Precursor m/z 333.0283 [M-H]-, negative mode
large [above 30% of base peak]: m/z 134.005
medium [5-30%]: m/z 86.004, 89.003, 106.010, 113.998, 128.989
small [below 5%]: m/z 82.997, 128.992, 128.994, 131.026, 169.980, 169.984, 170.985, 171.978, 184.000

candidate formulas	C13H13ClF2N2O2S (+0.4 ppm), C16H12ClFN2OS (+3.9 ppm), C11H4F2N8O3 (-5.6 ppm); 112 CHNOPSFCl formulas within 10 ppm
formula	C13H13ClF2N2O2S
fragments	134.005 C7HFNO-; 106.010 C6HFN-
groups	amide; thioether; benzene ring; aryl fluoride; aryl chloride
smiles	C1CSCC1N(C)C(=O)C(=O)Nc1c(F)cc(Cl)cc1F
name	N'-(4-chloro-2,6-difluorophenyl)-N-methyl-N-(thiolan-3-yl)ethanediamide
instrument	Bruker timsTOF Pro 2
collision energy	60 eV
ccs	172.9
